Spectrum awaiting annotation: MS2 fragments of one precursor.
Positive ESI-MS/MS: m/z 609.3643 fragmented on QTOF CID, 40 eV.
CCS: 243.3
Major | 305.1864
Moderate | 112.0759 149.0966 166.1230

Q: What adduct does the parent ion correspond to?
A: [2M+H]+
Q: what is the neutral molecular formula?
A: C17H24N2O3
Q: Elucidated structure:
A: COc1ccc(C)cc1CCNC(=O)C1CC(C)CC(=O)N1
Q: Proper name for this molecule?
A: (2S,4S)-N-[2-(2-methoxy-5-methylphenyl)ethyl]-4-methyl-6-oxopiperidine-2-carboxamide
